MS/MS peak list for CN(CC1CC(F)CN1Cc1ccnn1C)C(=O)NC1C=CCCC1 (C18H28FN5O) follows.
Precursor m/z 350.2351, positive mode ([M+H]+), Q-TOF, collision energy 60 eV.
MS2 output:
tall (over 30%)	95.0610
medium (5 to 30%)	81.0704
short (up to 5%)	102.0717, 79.0548
Ion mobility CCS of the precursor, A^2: 183.5
